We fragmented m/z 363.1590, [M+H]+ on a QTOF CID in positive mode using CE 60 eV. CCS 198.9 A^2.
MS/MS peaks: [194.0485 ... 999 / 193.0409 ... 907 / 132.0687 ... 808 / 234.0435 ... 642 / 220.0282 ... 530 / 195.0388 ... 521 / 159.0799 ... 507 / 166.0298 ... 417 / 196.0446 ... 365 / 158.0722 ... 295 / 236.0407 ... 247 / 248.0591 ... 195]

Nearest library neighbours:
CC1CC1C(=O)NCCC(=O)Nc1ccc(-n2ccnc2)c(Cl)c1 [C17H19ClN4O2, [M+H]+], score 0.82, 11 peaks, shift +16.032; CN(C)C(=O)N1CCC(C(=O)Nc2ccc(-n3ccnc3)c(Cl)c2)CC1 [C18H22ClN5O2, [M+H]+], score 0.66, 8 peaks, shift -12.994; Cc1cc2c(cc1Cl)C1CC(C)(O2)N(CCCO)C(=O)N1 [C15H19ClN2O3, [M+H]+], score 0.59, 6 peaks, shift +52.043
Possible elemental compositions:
C18H23ClN4O2 (+2.1 ppm), C13H28FO8P (+3.2 ppm), C16H27O7P (+6.3 ppm), C18H28F2OS2 (-8.9 ppm); 87 CHNOPSFCl formulas within 10 ppm
Determine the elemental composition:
C18H23ClN4O2
What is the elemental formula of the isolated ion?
C18H24ClN4O2+
Annotate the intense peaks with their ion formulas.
234.0435 C11H9ClN3O+, 220.0282 C10H7ClN3O+, 194.0485 C9H9ClN3+
Tentative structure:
CC(C)(C)C(=O)NCCCC(=O)Nc1ccc(-n2ccnc2)c(Cl)c1
Name:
N-[3-chloro-4-(1H-imidazol-1-yl)phenyl]-4-(2,2-dimethylpropanamido)butanamide
